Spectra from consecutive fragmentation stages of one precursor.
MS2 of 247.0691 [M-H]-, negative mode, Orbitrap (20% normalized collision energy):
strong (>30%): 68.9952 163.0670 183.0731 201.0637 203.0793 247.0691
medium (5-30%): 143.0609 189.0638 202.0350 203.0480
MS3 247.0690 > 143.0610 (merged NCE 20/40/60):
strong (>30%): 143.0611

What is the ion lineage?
C10H10F3N2O2- -(CH3F3O2)-> C9H7N2-
Formula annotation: C10H11F3N2O2
Which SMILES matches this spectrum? O=C(O)Cn1nc(C(F)(F)F)c2c1CCCC2
